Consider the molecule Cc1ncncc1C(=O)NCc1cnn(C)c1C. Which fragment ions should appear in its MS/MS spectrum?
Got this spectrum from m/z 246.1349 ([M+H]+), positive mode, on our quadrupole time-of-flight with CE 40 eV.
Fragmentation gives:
121.0400 | 0.179 / 109.0763 | 1.000 / 97.0765 | 0.051 / 94.0292 | 0.028 / 93.0452 | 0.041
Ion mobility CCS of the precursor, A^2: 163.3
